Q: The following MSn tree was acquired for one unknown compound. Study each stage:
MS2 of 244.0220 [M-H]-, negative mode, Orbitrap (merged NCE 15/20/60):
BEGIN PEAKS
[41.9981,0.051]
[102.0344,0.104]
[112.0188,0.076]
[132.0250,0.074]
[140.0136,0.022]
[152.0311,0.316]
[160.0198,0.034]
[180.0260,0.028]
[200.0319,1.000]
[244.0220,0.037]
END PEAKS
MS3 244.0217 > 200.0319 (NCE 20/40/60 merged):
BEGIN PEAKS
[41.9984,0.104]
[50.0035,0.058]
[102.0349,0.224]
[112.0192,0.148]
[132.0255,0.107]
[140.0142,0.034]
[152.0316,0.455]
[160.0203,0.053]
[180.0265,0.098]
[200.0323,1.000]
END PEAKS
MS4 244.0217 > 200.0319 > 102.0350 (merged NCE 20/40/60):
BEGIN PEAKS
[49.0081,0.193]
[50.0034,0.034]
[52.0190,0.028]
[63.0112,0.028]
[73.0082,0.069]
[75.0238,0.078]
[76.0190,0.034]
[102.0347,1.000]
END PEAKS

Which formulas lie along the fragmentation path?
C10H5F3NO3- -(CO2)-> C9H5F3NO- -(C2HF3O)-> C7H4N-
Which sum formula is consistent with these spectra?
C10H6F3NO3
Structural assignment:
Cc1cc(C(F)(F)F)c2cc(C(=O)O)oc2n1
